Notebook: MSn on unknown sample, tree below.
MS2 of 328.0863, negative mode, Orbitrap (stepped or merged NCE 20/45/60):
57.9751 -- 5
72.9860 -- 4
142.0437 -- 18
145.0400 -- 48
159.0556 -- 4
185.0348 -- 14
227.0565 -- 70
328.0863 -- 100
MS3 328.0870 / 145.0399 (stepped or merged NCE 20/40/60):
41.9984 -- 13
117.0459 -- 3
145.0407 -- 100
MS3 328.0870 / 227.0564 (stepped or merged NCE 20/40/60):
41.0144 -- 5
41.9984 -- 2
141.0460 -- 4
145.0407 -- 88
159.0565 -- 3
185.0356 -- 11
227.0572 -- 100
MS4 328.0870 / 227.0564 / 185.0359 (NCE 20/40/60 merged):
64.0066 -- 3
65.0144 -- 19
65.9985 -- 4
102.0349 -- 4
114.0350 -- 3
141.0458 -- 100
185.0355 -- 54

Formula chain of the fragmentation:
C15H14N5O2S-, minus C7H9N3OS gives C8H5N2O-
Ionized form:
[M-H]-
Formula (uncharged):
C15H15N5O2S
Top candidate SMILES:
c1cccc2ncn(CC(=O)Nc3nnc(CCC)s3)c(=O)c12
